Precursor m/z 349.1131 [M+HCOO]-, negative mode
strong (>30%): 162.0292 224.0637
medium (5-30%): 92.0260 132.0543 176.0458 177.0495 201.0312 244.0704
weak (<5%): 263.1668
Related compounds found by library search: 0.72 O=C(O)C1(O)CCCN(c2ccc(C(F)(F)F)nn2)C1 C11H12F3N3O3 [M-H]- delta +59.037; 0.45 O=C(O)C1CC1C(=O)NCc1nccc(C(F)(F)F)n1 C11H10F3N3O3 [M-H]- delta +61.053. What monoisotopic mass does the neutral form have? 304.1147. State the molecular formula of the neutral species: C12H15F3N4O2. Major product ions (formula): 244.0704 C10H9F3N3O-, 224.0637 C10H8F2N3O-, 176.0458 C8H6N3O2-, 162.0292 C5H3F3N3-. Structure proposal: NC(=O)CC1(O)CCCN(c2nccc(C(F)(F)F)n2)C1. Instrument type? Bruker timsTOF Pro 2. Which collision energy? 60 eV. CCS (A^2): 175.4.
